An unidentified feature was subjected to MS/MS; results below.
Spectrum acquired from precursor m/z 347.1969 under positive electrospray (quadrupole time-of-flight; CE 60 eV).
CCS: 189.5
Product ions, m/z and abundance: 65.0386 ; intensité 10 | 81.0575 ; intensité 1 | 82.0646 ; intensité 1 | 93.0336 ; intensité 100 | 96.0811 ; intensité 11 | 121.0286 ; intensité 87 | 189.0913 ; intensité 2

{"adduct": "[M+H]+", "formula": "C19H26N2O4", "smiles": "NC(=O)CC1(O)CCCN(C(=O)c2cccc(OC3CCCC3)c2)C1", "name": "2-{1-[3-(cyclopentyloxy)benzoyl]-3-hydroxypiperidin-3-yl}acetamide"}
